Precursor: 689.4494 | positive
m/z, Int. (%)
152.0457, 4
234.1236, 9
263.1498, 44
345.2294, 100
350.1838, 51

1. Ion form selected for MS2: [2M+H]+
2. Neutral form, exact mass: 344.2212
3. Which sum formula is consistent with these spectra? C19H28N4O2
4. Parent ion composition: C38H57N8O4+
5. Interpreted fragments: 345.2294 C19H29N4O2+; 263.1498 C13H19N4O2+; 234.1236 C12H16N3O2+
6. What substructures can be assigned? amide; pyrrolidine; pyrazole
7. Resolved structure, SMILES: O=C(Cn1cc(C(=O)N2CC3CCCC3C2)cn1)NC1CCCCC1
8. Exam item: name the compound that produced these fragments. N-cyclohexyl-2-(4-{octahydrocyclopenta[c]pyrrole-2-carbonyl}-1H-pyrazol-1-yl)acetamide
9. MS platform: Bruker timsTOF Pro 2
10. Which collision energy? 60 eV
11. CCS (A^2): 269.9
